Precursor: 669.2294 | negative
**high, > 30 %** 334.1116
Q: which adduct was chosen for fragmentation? [2M-H]-. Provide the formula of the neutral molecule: C17H21NO4S. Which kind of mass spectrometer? Bruker timsTOF Pro 2. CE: 20 eV. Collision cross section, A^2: 244.4.
